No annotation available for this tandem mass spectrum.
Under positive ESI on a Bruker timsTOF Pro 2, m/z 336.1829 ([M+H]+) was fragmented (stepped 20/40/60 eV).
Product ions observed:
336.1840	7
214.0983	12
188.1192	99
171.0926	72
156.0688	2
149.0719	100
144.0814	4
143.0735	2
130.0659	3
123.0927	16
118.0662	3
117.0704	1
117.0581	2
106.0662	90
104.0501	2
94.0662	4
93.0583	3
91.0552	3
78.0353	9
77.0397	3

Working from [M+H]+: M = 336.1829 - 1.0073 = 335.1756 Da.
Neutral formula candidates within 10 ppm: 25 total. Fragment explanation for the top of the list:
C16H22FN5O2 -0.4 ppm, 100%
C17H26N3O2P -1.9 ppm, 100%
C18H26ClN3O -2.4 ppm, 95%
C19H21N5O +3.0 ppm, 98%
C16H25N5OS -7.0 ppm, 98%
Equal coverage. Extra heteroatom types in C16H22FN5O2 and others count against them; C19H21N5O stands (+3.0 ppm, RDBE 12).
Fragment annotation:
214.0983 C12H12N3O+, loss of C7H10N2
188.1192 C11H14N3+, loss of C8H8N2O
171.0926 C11H11N2+, loss of C8H11N3O
149.0719 C8H9N2O+, loss of C11H13N3
123.0927 C7H11N2+, loss of C12H11N3O
106.0662 C7H8N+, loss of C12H14N4O
94.0662 C6H8N+, loss of C13H14N4O
91.0552 C7H7+, loss of C12H15N5O
78.0353 C5H4N+, loss of C14H18N4O
Annotated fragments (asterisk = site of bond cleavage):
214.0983 *C(=O)NCCc1ccn(-c2ccccc2)n1
188.1192 *NCCc1ccn(-c2ccccc2)n1
171.0926 *CCc1ccn(-c2ccccc2)n1
149.0719 *C(=O)NCCc1ccccn1
Spectrum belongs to 3-[2-(1-phenyl-1H-pyrazol-3-yl)ethyl]-1-[2-(pyridin-2-yl)ethyl]urea (C19H21N5O); structure given as O=C(NCCc1ccccn1)NCCc1ccn(-c2ccccc2)n1.
